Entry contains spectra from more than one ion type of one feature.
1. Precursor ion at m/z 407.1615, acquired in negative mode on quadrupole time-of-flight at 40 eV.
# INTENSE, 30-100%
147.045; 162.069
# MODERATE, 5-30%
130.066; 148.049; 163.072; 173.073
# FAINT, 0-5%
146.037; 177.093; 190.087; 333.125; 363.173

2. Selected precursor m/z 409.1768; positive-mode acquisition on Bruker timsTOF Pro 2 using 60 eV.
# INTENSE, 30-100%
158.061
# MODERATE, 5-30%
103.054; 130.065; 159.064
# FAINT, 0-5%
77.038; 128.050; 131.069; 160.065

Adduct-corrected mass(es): 408.1688 from 407.1615 as [M-H]-, 408.1695 from 409.1768 as [M+H]+.
Molecular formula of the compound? C23H24N2O5. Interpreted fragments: from the [M+H]+ precursor, 158.061 C10H8NO+; 130.065 C9H8N+; 103.054 C8H7+. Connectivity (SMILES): c12ccccc1c(C(=O)N1CCc3cc(OC)c(OC)cc3C1CC(=O)O)cn2C.
